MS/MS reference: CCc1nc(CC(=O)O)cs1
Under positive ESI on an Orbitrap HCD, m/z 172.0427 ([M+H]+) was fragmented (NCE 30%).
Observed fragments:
172.0427  2%, 144.0476  13%, 126.0369  100%, 70.9947  15%
